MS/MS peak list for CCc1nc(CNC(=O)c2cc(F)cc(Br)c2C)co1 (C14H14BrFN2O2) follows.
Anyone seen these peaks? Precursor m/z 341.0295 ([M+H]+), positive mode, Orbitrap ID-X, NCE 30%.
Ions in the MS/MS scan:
214.9505 100 C8H5BrFO+
110.0598 39 C6H8NO+
82.0648 28 C5H8N+
109.0757 8 C6H9N2+
55.0540 2
54.0336 2 C3H4N+
